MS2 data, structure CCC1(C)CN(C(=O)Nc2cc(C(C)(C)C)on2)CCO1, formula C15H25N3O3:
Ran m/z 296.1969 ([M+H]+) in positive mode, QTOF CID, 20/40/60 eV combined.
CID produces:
{"x": [70.030, 70.066, 112.113, 128.108, 130.123, 141.103, 156.103, 167.082, 209.166, 210.124, 228.135, 296.198],
 "i": [4, 3, 3, 5, 65, 26, 20, 37, 3, 26, 22, 100],
 "assignment": ["C3H4NO+", "C4H8N+", "C7H14N+", "C7H14NO+", "C7H16NO+", "C7H13N2O+", "C8H14NO2+", "C8H11N2O2+", "", "C10H16N3O2+", "C10H18N3O3+", "C15H26N3O3+"]}
